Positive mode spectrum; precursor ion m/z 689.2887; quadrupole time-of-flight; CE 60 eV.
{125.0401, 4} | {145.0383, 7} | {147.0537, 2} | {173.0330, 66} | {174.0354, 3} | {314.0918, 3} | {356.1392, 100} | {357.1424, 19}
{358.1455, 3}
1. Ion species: [2M+Na]+
2. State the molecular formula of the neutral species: C17H20FN3O3
3. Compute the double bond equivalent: 9
4. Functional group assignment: amide, benzene ring, aryl fluoride
5. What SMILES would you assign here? Cc1nc(C(=O)NCc2ccc(OC(C)C)c(F)c2)c(=O)[nH]c1C
